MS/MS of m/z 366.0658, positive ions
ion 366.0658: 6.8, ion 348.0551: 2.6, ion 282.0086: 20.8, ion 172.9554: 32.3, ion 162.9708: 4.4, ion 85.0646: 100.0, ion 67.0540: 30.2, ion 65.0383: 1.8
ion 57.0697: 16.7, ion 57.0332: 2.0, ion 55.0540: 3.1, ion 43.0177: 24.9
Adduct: [M+H]+
Anyone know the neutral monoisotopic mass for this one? 365.0585
Formulas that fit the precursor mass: C18H17Cl2NO3 (-0.1 ppm), C11H10F3N5O6 (+0.6 ppm), C11H14Cl2FN7O2 (+4.2 ppm), C12H11F4N5O2S (+4.3 ppm); 63 CHNOPSFCl formulas within 5 ppm
Which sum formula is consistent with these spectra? C18H17Cl2NO3
Which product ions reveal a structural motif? 57.0697 = butyl cation
Resolved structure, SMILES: C1CCC(COc2ccccc2NC(=O)c2cc(Cl)cc(Cl)c2)O1
Which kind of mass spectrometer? Orbitrap ID-X
Which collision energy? stepped or merged NCE 20/30/60
